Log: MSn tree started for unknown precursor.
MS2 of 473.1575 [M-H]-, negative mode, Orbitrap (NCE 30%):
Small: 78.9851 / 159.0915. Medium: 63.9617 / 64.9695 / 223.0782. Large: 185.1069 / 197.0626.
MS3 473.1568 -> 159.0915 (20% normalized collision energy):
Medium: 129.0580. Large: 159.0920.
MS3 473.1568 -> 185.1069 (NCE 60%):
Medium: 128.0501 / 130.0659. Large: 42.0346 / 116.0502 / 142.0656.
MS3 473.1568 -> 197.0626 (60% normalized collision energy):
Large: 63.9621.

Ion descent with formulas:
C24H29N2O4S2- -(C14H18O4S2)-> C10H11N2-
C24H29N2O4S2- -(C12H16O4S2)-> C12H13N2-
C24H29N2O4S2- -(C14H16N2O2S)-> C10H13O2S-
- Molecular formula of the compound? C24H30N2O4S2
- Proposed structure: CC(C)(C)c1ccc(S(=O)(=O)C2CS(=O)(=O)CC2NCCc2c[nH]c3ccccc23)cc1
